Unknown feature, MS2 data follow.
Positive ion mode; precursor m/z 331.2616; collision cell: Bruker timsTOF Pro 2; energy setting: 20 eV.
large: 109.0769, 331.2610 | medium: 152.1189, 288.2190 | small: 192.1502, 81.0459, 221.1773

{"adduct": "[M+H]+", "formula": "C18H30N6", "rdbe": "7", "smiles": "CCn1cc(CN(C)CC2CCCN(C)C2c2ccnn2C)cn1"}
